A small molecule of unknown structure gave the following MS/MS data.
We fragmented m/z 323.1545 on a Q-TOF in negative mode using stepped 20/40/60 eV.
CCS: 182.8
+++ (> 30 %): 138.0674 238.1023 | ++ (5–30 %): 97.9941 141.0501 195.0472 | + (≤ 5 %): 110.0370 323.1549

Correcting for [M-H]-, the parent compound comes out at 323.1545 + 1.0073 = 324.1618 Da.
32 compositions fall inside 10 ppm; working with C15H24N4O2S (-0.7 ppm; RDBE 6).
Candidate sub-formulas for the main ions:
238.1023 C11H16N3OS-, loss of C4H7NO
141.0501 C6H9N2S-, loss of C9H14N2O2
138.0674 C6H8N3O-, loss of C9H15NOS
97.9941 C3H2N2S-, loss of C12H21N2O2
Correct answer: CC(C)NC(=O)N1CCCC1C(=O)Nc1ncc(C(C)C)s1 with formula C15H24N4O2S
